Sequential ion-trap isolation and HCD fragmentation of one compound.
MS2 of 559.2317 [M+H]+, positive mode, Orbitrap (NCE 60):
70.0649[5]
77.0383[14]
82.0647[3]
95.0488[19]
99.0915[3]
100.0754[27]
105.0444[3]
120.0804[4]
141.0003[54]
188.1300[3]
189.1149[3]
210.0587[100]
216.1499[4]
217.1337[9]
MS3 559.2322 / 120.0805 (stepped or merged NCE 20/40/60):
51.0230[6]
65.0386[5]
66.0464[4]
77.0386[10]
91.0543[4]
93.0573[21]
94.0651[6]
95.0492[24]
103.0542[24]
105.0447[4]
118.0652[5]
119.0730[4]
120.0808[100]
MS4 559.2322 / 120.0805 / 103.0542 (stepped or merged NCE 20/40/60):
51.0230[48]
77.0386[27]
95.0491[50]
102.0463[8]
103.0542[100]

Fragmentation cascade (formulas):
C26H35N6O6S+, minus C18H25N5O6S gives C8H10N+, minus H3N gives C8H7+
1. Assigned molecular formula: C26H34N6O6S
2. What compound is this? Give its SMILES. NC(N)=NCCCCC(=O)Nc1ccc(CC(NC(=O)C2CCCN2S(=O)(=O)c2ccccc2)C(=O)O)cc1
